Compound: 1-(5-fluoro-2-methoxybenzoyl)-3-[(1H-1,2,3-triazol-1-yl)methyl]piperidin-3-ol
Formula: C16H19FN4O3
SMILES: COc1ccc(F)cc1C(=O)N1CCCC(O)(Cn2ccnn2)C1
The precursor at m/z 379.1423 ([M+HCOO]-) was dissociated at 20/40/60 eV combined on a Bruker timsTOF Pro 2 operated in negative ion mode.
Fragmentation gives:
218.062:100[C12H9FNO2-] 162.038:41[C9H5FNO-] 154.031:29[C7H5FNO2-] 110.023:24 162.034:24 68.024:23[C2H2N3-] 164.081:16[C8H10N3O-] 319.128:16 86.024:12
